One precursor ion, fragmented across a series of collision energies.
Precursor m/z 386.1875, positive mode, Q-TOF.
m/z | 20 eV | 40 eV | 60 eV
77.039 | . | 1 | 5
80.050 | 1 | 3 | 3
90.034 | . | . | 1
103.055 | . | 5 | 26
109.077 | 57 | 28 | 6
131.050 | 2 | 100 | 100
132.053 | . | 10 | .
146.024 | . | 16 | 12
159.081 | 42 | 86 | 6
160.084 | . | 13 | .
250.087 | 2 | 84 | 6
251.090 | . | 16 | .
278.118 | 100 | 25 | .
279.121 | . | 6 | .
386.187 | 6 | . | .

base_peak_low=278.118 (C18H16NO2+); base_peak_high=131.050 (C9H7O+)
Precursor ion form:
[M+H]+
Which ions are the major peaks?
278.118 C18H16NO2+, 250.087 C16H12NO2+, 159.081 C11H11O+, 146.024 C8H4NO2+, 131.050 C9H7O+, 109.077 C6H9N2+, 103.055 C8H7+
Chemical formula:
C24H23N3O2
Any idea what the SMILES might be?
O=C(Nc1ccccc1C(=O)NCc1cccnc1)c1ccc(C2CCC2)cc1
